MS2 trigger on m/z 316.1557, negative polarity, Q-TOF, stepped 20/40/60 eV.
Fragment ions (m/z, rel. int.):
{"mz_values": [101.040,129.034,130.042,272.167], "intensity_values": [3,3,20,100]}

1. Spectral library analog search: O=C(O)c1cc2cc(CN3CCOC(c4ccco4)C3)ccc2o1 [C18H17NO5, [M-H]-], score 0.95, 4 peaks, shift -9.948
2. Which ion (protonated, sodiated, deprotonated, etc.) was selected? [M-H]-
3. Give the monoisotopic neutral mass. 317.1627
4. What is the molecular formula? C18H23NO4
5. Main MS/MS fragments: 272.167 C17H22NO2-, 130.042 C9H6O-, 129.034 C9H5O-, 101.040 C8H5-
6. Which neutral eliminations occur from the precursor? CO2 (carbon dioxide) to 272.167
7. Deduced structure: CC(C)C1CN(Cc2ccc3oc(C(=O)O)cc3c2)CCCO1
